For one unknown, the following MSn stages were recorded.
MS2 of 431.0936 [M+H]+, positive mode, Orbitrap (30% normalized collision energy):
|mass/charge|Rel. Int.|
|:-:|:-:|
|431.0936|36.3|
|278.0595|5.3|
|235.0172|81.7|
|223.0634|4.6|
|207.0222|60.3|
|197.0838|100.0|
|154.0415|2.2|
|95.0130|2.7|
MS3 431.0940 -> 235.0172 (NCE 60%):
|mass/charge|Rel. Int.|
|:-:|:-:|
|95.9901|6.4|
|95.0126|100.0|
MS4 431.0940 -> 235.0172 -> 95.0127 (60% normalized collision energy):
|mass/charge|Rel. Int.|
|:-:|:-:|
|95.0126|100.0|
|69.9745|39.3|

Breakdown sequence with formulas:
C20H20ClN4O3S+ -(C10H13ClN2)-> C10H7N2O3S+ -(C5H4N2OS)-> C5H3O2+
Question: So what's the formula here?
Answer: C20H19ClN4O3S
Question: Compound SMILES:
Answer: O=C(Nc1nc(CC(=O)N2CCN(c3cccc(Cl)c3)CC2)cs1)c1ccco1
